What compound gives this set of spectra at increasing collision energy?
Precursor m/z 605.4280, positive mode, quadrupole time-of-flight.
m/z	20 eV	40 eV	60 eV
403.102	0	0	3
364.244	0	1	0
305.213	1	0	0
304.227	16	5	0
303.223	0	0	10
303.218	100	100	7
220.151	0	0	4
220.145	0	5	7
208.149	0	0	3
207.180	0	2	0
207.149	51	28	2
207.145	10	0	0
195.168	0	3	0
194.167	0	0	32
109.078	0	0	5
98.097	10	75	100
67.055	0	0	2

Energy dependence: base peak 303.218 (C17H27N4O+) at low CE -> 98.097 (C6H12N+) at high CE.
adduct: [2M+H]+
fragments: 303.218 C17H27N4O+, 207.149 C12H19N2O+, 194.167 C11H20N3+, 98.097 C6H12N+
formula: C17H26N4O
smiles: Cc1n[nH]c(C)c1C1CCCCCN1C(=O)NC1CC=CC1
